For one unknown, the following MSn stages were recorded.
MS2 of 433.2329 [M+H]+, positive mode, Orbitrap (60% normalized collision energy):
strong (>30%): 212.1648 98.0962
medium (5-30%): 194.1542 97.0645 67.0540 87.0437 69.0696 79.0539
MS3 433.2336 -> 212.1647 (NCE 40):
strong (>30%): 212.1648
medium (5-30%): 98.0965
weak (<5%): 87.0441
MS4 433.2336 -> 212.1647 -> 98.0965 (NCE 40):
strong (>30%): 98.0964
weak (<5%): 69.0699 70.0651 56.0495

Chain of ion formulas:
C23H33N2O6+ -(C11H11NO4)-> C12H22NO2+ -(C6H10O2)-> C6H12N+
FORMULA	C23H32N2O6
CLASS	Benzisoxazoles
SMILES	C1(O)(CN2CCC(COc3noc4cccc(OC5CCOC5)c34)CC2)CCOCC1
